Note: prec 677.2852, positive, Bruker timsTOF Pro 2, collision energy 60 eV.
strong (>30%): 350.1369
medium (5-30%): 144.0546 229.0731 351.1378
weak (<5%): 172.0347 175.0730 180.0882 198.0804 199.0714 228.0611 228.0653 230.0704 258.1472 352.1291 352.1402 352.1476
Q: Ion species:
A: [2M+Na]+
Q: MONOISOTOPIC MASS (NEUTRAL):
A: 327.1471
Q: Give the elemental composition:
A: C19H21NO4
Q: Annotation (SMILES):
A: Cc1ccc(OC(C)C(=O)NCc2ccc3c(c2)OCO3)cc1C
